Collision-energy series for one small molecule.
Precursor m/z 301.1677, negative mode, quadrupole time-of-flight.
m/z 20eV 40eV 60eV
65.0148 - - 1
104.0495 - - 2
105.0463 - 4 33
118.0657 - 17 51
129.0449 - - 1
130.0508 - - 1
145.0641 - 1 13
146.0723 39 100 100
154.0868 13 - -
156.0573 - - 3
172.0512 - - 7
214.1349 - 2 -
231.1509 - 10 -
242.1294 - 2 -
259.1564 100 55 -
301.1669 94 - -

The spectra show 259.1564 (C14H19N4O-) as the strongest signal at low energy, with 146.0723 (C8H8N3-) taking its place at high energy.
How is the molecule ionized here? [M-H]-
What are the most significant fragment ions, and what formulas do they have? 259.1564 C14H19N4O-, 154.0868 C8H12NO2-, 146.0723 C8H8N3-, 118.0657 C8H8N-
Top-ranked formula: C16H22N4O2
Give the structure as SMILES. CC(=O)NC(CC(C)C)C(=O)Nc1cc(C)c2cn[nH]c2c1
Any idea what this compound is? (2S)-2-acetamido-4-methyl-N-(4-methyl-1H-indazol-6-yl)pentanamide
